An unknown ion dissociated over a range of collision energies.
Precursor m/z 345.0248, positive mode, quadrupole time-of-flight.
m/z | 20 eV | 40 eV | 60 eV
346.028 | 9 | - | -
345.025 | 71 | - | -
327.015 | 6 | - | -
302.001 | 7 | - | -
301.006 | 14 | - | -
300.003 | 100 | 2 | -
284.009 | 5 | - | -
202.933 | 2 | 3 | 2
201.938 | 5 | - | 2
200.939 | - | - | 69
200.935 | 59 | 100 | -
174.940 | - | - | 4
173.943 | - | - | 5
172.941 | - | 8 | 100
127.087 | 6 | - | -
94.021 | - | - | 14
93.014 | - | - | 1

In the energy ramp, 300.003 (C12H12BrFNO2+) starts as the base peak and 172.941 (C6H3BrF+) ends as it.
Adduct: [M+H]+
Fragments: 300.003 C12H12BrFNO2+, 200.935 C7H3BrFO+, 172.941 C6H3BrF+, 94.021 C6H3F+
Formula: C13H14BrFN2O3
Smiles: O=C(c1cc(F)ccc1Br)N1CCCC(O)(C(N)=O)C1
Name: 1-(2-bromo-5-fluorobenzoyl)-3-hydroxypiperidine-3-carboxamide
